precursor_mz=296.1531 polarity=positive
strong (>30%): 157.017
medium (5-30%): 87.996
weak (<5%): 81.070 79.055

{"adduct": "[M+H]+", "formula": "C15H22ClN3O", "precursor_ion": "C15H23ClN3O+", "smiles": "Cc1c(Cl)c(C(=O)N2CC3(CCC3)C2C(C)C)nn1C", "name": "2-(4-chloro-1,5-dimethyl-1H-pyrazole-3-carbonyl)-1-(propan-2-yl)-2-azaspiro[3.3]heptane", "instrument": "Bruker timsTOF Pro 2", "collision_energy": "60 eV", "ccs": "168.5"}
